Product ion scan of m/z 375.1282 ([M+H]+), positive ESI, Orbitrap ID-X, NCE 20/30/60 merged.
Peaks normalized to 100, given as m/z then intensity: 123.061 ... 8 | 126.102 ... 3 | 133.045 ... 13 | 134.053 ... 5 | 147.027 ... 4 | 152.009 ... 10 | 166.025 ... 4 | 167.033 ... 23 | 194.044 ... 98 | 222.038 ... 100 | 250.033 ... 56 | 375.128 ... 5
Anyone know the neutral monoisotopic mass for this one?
374.1213
Write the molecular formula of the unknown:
C18H19FN4O2S
Note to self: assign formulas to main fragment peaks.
250.033 C12H9FNO2S+, 222.038 C11H9FNOS+, 194.044 C10H9FNS+
DBE:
11
In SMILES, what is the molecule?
O=C(Cn1c(-c2ccc(F)cc2)c(C)sc1=O)Nc1cn(C)nc1CC
